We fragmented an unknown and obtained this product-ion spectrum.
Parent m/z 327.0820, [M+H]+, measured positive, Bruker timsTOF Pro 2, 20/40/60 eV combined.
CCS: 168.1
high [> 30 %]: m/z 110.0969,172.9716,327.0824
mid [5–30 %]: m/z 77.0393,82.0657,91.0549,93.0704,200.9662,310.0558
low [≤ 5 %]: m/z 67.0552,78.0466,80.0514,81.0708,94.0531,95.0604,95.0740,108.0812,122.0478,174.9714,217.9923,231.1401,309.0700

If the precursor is [M+H]+, then M = 327.0820 - 1.0073 = 326.0747 Da.
Elemental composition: C13H19BrN4O, +1.5 ppm, RDBE 6.
Going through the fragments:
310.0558 C13H17BrN3O+, loss of ammonia (H3N)
200.9662 C6H6BrN2O+, loss of C7H14N2
172.9716 C5H6BrN2+, loss of C8H14N2O
122.0478 C6H6N2O+, loss of C7H14BrN2
110.0969 C7H12N+, loss of C6H8BrN3O
93.0704 C7H9+, loss of C6H11BrN4O
91.0549 C7H7+, loss of C6H13BrN4O
82.0657 C5H8N+, loss of C8H12BrN3O
77.0393 C6H5+, loss of C7H15BrN4O
Solution: N-{3-aminospiro[3.3]heptan-1-yl}-2-(4-bromo-1-methyl-1H-pyrazol-5-yl)acetamide (C13H19BrN4O), SMILES Cn1ncc(Br)c1CC(=O)NC1CC(N)C12CCC2.
Stereoisomers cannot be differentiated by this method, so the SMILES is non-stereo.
